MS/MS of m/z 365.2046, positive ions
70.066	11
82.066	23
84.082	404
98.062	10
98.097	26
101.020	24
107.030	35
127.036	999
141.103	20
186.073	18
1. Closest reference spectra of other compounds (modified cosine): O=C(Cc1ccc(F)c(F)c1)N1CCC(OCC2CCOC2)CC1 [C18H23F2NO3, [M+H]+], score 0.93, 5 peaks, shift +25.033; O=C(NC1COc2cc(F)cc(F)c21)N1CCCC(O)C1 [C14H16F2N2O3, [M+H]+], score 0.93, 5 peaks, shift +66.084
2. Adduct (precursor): [M+H]+
3. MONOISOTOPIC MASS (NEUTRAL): 364.1962
4. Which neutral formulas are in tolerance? C10H27F3N8OS (-2.0 ppm), C20H26F2N2O2 (+3.0 ppm), C15H24F4N6 (-7.0 ppm), C11H28N10S2 (+9.2 ppm); 43 CHNOPSFCl formulas within 10 ppm
5. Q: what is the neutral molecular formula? C20H26F2N2O2
6. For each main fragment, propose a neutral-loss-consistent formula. 127.036 C7H5F2+; 84.082 C5H10N+
7. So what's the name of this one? N-[1-(2-cyclopropylpropanoyl)piperidin-3-yl]-2-(3,4-difluorophenyl)-N-methylacetamide
8. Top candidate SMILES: CC(C(=O)N1CCCC(N(C)C(=O)Cc2ccc(F)c(F)c2)C1)C1CC1
9. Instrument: Bruker timsTOF Pro 2
10. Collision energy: 60 eV
11. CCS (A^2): 186.5
